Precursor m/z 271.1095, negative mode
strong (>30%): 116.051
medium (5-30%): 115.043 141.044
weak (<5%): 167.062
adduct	[M-H]-
formula	C15H16N2O3
fragments	167.062 C11H7N2-, 141.044 C9H5N2-, 116.051 C8H6N-, 115.043 C8H5N-
smiles	N#CCc1ccc(C(=O)NC(CC(=O)O)C2CC2)cc1
instrument	Bruker timsTOF Pro 2
collision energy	60 eV
ccs	171.7
